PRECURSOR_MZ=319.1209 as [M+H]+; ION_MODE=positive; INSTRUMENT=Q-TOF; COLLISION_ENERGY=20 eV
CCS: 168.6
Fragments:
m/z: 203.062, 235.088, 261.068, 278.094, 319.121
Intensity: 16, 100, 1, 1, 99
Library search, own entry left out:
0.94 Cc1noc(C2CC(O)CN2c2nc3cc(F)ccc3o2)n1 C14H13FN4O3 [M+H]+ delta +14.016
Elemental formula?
C15H15FN4O3
Name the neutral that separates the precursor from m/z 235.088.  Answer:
C3H4N2O
Proposed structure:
COC1CC(c2nc(C)no2)N(c2nc3cc(F)ccc3o2)C1
